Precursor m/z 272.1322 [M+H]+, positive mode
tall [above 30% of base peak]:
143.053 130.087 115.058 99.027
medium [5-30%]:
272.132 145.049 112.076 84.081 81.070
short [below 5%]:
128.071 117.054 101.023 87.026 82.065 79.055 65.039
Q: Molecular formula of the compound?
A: C13H21NO3S
Q: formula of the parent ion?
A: C13H22NO3S+
Q: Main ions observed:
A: 143.053 C7H11OS+; 130.087 C6H12NO2+; 115.058 C6H11S+; 99.027 C5H7S+; 84.081 C5H10N+
Q: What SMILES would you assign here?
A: CC1(C(=O)O)CCN(C(=O)CC2CCSCC2)C1
Q: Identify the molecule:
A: 3-methyl-1-[2-(thian-4-yl)acetyl]pyrrolidine-3-carboxylic acid
Q: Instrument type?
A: Bruker timsTOF Pro 2
Q: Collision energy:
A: 20/40/60 eV combined
Q: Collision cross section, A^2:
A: 161.6
